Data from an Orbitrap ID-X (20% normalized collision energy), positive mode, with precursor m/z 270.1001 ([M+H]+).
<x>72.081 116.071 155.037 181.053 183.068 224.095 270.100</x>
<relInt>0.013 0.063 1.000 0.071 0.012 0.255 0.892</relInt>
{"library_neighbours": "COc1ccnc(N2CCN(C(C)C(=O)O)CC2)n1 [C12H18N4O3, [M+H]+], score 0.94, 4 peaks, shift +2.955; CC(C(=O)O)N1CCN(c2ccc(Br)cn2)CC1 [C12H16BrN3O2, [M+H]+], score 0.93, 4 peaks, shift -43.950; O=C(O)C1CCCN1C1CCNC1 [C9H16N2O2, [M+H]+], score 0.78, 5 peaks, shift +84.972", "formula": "C12H16ClN3O2", "neutral_losses": "CH2O2 (formic acid (or H2O + CO)) to 224.095", "smiles": "CC(C(=O)O)N1CCN(c2ccc(Cl)cn2)CC1"}
